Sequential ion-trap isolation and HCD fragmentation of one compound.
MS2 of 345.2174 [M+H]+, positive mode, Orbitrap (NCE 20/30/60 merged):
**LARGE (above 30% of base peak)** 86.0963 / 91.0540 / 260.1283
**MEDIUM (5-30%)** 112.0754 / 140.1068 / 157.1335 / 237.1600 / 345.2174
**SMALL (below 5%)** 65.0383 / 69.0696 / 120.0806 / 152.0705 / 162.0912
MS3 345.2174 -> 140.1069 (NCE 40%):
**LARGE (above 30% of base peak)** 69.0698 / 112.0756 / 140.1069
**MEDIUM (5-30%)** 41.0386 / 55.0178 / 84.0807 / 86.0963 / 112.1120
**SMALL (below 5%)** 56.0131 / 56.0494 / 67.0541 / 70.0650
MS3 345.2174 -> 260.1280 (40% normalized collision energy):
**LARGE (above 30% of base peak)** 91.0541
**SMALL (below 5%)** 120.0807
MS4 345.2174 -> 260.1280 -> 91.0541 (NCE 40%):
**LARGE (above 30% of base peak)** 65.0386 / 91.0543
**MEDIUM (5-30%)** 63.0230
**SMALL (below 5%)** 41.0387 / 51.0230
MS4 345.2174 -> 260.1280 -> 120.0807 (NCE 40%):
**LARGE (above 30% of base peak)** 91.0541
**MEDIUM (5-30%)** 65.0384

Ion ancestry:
C20H29N2O3+ -(C12H15NO2)-> C8H14NO+
C20H29N2O3+ -(C5H11N)-> C15H18NO3+ -(C8H11NO3)-> C7H7+
C20H29N2O3+ -(C5H11N)-> C15H18NO3+ -(C7H8O3)-> C8H10N+
{"formula": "C20H28N2O3", "smiles": "C(=O)(CCNC(=O)C1CC(OCc2ccccc2)C1)N1CCCCC1"}
